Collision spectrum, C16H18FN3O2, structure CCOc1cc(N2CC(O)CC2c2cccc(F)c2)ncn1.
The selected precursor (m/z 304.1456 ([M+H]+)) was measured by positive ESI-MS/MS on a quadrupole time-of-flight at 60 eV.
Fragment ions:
s (30-100%) at m/z 82.0284 110.0238 127.0545 146.0529 159.0609 185.0638.
m (5-30%) at m/z 96.0321 109.0447 133.0452 145.0447.
Collision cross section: 167.4
